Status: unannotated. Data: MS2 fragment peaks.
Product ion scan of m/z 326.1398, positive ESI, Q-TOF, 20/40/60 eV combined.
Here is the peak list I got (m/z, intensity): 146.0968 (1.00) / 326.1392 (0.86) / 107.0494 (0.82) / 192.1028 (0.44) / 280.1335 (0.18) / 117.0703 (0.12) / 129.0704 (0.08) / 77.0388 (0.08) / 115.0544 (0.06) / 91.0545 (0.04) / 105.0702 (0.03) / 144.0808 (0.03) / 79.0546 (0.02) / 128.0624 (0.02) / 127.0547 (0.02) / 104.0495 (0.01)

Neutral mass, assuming [M+H]+: 326.1398 - 1.0073 = 325.1325 Da.
There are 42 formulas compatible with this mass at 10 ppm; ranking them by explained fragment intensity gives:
C12H19N7O2S +1.3 ppm, 100%
C19H19NO4 +3.4 ppm, 100%
C14H20ClN5O2 +6.1 ppm, 100%
Equal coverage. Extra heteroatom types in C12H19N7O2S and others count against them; C19H19NO4 stands (+3.4 ppm, RDBE 11).
How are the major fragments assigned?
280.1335 C18H18NO2+, loss of formic acid (or H2O + CO) (CH2O2)
192.1028 C11H14NO2+, loss of C8H6O2
146.0968 C10H12N+, loss of C9H8O4
117.0703 C9H9+, loss of C10H11NO4
107.0494 C7H7O+, loss of C12H13NO3; hydroxybenzyl
All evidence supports C19H19NO4 with the connectivity O=C(Cc1ccc(O)cc1)N1CCC(C(=O)O)(c2ccccc2)C1.
